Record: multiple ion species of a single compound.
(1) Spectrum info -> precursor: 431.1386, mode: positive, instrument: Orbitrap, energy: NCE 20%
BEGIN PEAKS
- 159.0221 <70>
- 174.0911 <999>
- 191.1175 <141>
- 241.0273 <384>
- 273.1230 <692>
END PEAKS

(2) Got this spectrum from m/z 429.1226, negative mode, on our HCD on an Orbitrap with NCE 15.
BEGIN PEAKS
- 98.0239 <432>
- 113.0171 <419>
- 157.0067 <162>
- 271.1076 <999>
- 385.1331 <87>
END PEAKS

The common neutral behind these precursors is 430.1313 from 431.1386 as [M+H]+; 430.1299 from 429.1226 as [M-H]-.
formula: C20H22N4O5S
fragments: from the [M+H]+ precursor, 241.0273 C9H9N2O4S+, 191.1175 C11H15N2O+, 174.0911 C11H12NO+
name: EiM08-26631
smiles: COc1ccc2[nH]cc(CCNC(=O)c3sc(NC(=O)CCC(=O)O)nc3C)c2c1
